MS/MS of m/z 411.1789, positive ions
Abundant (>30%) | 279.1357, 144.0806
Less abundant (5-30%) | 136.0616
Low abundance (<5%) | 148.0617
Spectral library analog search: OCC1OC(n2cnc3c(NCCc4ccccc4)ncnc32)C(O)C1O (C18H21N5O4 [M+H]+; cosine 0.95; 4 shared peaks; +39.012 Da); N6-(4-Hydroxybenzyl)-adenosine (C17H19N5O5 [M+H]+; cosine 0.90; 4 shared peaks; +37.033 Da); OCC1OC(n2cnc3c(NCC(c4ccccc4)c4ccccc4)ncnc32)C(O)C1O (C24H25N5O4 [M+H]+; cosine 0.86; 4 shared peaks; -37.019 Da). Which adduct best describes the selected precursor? [M+H]+. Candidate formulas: C17H31FN2O4S2 (+1.7 ppm), C28H26OS (+2.9 ppm), C20H22N6O4 (+3.3 ppm), C14H29F3N2O6S (+4.3 ppm); 67 CHNOPSFCl formulas within 5 ppm. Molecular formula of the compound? C20H22N6O4. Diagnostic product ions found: 136.0616 = protonated adenine. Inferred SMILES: OCC1OC(n2cnc3c(NCCc4c[nH]c5ccccc45)ncnc32)C(O)C1O. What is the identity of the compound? A2AR-agonist-1. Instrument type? Orbitrap ID-X. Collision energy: 30% (normalized).
